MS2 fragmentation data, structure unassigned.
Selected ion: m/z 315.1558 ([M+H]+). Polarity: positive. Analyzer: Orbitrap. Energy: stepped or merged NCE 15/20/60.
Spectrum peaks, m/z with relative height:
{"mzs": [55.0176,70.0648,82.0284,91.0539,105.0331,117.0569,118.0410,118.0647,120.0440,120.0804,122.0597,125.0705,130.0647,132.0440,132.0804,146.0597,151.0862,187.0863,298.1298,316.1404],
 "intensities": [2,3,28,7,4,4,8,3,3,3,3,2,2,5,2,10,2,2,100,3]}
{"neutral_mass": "314.1491", "precursor_ion": "C15H19N6O2+", "fragments": "298.1298 C15H16N5O2+; 146.0597 C9H8NO+; 132.0440 C8H6NO+; 117.0569 C8H7N+; 82.0284 C4H4NO+", "diagnostic_ions": "105.0331 = benzoyl", "formula": "C15H18N6O2", "groups": "amide; aniline nitrogen; benzene ring; piperazine", "smiles": "Cn1nncc1C(=O)N1CCN(c2ccc(C(N)=O)cc2)CC1"}
